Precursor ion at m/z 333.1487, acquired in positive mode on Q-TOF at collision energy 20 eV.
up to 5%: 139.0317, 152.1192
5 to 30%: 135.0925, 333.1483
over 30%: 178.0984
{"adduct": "[M+H]+", "formula": "C17H21ClN4O", "smiles": "Cc1ccc(Cl)cc1CNC(=O)N1CCC(c2ccn[nH]2)CC1"}
